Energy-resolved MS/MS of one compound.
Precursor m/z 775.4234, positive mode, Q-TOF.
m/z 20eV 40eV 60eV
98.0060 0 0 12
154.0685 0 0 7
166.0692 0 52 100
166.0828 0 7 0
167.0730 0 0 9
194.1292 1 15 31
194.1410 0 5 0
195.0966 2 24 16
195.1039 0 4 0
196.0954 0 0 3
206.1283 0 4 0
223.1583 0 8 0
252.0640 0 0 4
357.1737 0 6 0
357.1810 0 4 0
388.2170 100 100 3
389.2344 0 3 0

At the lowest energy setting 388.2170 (C20H30N5OS+) is the base peak; at the highest, 166.0692 (C9H12NS+) is.
Question: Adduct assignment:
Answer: [2M+H]+
Question: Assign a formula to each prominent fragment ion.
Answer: 388.2170 C20H30N5OS+, 195.0966 C10H15N2S+, 194.1292 C10H16N3O+, 166.0692 C9H12NS+, 98.0060 C4H4NS+
Question: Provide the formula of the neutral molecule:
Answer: C20H29N5OS
Question: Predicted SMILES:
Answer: Cc1c(C2C(CNCc3cnc(C4CCCC4)s3)CC(=O)N2C)cnn1C
